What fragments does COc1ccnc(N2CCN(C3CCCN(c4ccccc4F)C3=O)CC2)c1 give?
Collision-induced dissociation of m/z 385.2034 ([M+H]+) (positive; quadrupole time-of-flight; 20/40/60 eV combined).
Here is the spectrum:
STRONG [above 30% of base peak]: m/z 151.0871; 385.2049; 164.0874; 177.1026
MEDIUM [5-30%]: m/z 108.0449; 122.0404
WEAK [below 5%]: m/z 162.0769; 136.0637; 149.0704; 108.0688; 235.1245; 205.1141; 133.0763; 125.0716
Ion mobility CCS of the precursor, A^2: 189.2
